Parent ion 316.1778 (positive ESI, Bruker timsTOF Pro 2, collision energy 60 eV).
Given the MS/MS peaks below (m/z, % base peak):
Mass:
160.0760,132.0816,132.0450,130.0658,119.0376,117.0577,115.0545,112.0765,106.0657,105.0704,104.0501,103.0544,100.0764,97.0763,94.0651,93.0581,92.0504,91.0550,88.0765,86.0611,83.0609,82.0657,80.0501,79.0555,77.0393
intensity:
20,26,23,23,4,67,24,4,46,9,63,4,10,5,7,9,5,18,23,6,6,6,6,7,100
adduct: [M+H]+
neutral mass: 315.1695
precursor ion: C16H22N5O2+
fragments: 117.0577 C8H7N+; 104.0501 C7H6N+; 77.0393 C6H5+
diagnostic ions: 77.0393 = phenyl
formula: C16H21N5O2
rdbe: 9
groups: lactam, alcohol, tertiary amine, benzene ring
smiles: CN(CCO)Cc1cn(C2CCN(c3ccccc3)C2=O)nn1
